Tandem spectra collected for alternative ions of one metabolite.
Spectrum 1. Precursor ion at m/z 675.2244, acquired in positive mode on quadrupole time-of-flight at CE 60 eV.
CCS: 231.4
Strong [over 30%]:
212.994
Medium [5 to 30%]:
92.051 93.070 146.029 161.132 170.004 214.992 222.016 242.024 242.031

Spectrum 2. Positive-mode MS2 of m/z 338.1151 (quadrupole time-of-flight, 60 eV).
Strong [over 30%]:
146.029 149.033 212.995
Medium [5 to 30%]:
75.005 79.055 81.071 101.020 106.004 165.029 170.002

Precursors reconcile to 337.1086 from 675.2244 as [2M+H]+; 337.1078 from 338.1151 as [M+H]+.
What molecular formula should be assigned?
C13H18F3N3O2S
Fragmentation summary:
from the [M+H]+ precursor, 212.995 C5H4F3N2O2S+, 170.002 C5H4N3O2S+, 149.033 C5H4F3N2+, 81.071 C6H9+
Proposed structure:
Cn1cc(S(=O)(=O)N2CC(C)(C)C2C2CC2)c(C(F)(F)F)n1
